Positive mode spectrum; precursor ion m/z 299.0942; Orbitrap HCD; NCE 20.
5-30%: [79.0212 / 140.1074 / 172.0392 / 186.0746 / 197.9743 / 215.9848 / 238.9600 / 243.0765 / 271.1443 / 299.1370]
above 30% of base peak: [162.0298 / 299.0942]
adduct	[M+H]+
candidate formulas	C9H19ClN4O3S (+1.0 ppm), C15H11FN4O2 (+1.1 ppm), C12H20F2O2S2 (-1.2 ppm), C14H18O5S (-1.9 ppm), C18H10N4O (+4.9 ppm); 20 CHNOPSFCl formulas within 5 ppm
formula	C15H11FN4O2
fragments	162.0298 C7H4N3O2+
groups	amide, benzene ring, pyridine, aryl fluoride
smiles	O=C(c1ccc2n[nH]c(=O)n2c1)N1CCc2cc(F)ccc21
